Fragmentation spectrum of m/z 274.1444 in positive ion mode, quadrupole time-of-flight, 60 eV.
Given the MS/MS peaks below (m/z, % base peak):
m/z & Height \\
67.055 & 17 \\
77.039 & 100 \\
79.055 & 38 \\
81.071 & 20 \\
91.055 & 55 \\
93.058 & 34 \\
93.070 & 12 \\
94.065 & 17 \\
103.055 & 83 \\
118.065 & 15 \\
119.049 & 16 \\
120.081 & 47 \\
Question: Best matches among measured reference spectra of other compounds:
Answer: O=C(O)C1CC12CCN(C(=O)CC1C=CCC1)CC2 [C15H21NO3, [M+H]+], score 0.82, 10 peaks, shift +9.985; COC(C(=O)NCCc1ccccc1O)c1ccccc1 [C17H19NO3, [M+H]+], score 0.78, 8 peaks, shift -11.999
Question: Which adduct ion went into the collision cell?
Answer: [M+H]+
Question: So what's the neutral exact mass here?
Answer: 273.1365
Question: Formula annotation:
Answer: C16H19NO3
Question: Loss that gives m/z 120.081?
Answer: C8H10O3
Question: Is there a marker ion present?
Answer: 91.055 = benzyl/tropylium, 77.039 = phenyl
Question: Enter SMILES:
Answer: CC(C(=O)O)c1cccc(NC(=O)CC2C=CCC2)c1
Question: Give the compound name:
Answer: 2-{3-[2-(cyclopent-2-en-1-yl)acetamido]phenyl}propanoic acid
